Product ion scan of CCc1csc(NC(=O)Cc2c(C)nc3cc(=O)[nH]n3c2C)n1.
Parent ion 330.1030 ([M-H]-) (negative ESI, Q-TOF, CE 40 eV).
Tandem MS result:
mass/charge, intensity
97.9944, 7
120.0454, 4
121.0776, 23
127.0342, 29
146.0722, 3
147.0566, 16
148.0881, 4
161.0594, 6
174.0672, 12
175.0513, 4
176.0831, 100
202.0629, 21
Ion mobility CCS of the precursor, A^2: 182.9
